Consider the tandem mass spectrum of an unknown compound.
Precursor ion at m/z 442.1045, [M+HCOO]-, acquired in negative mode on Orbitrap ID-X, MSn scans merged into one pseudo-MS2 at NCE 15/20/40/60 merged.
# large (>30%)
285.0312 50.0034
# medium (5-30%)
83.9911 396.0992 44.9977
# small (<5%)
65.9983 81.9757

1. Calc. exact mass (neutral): 397.1072
2. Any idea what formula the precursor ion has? C19H19F3N3O4S-
3. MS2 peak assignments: 285.0312 C12H8F3N2OS-, 83.9911 C3H2NS-, 50.0034 C3N-
4. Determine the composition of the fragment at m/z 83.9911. C3H2NS-
5. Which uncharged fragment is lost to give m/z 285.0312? C7H11NO3
6. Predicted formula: C18H18F3N3O2S
7. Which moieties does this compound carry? amide, benzene ring, thiazole, trifluoromethyl
8. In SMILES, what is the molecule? O=C(NCc1cccc(C(F)(F)F)c1)c1csc(C(=O)NC2CCCC2)n1
9. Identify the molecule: N2-CYCLOPENTYL-N4-{[3-(TRIFLUOROMETHYL)PHENYL]METHYL}-1,3-THIAZOLE-2,4-DICARBOXAMIDE
